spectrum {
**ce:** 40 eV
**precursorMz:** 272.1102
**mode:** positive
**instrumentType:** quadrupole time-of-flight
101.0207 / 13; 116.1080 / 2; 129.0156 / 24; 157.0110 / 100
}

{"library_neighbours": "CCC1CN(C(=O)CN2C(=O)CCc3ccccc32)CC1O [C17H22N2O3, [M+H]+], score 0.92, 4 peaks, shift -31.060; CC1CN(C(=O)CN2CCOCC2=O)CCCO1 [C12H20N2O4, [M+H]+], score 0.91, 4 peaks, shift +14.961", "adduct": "[M+H]+", "neutral_mass": "271.1020", "formula": "C13H15F2NO3", "smiles": "O=C(c1cc(F)c(O)c(F)c1)N1CCOCCC1C"}
